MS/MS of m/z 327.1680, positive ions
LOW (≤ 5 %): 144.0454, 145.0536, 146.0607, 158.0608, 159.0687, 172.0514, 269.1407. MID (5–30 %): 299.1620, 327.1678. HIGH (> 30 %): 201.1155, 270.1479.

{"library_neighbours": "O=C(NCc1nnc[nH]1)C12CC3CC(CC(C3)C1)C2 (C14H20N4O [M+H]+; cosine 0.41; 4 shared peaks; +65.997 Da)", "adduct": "[M+H]+", "neutral_mass": "326.1604", "candidate_formulas": "C15H18N8O (+1.1 ppm), C19H22N2O3 (-7.1 ppm), C9H23ClN8O3 (+7.8 ppm), C12H22N8OS (-9.2 ppm); 39 CHNOPSFCl formulas within 10 ppm", "formula": "C15H18N8O", "fragments": "201.1155 C11H13N4+, 172.0514 C9H6N3O+", "groups": "amide; benzene ring", "smiles": "CC(C)CN(Cc1nnn[nH]1)C(=O)c1ccc(-n2ccnn2)cc1", "name": "N-(2-methylpropyl)-N-[(1H-1,2,3,4-tetrazol-5-yl)methyl]-4-(1H-1,2,3-triazol-1-yl)benzamide", "instrument": "Bruker timsTOF Pro 2", "collision_energy": "20 eV", "ccs": "189.7"}
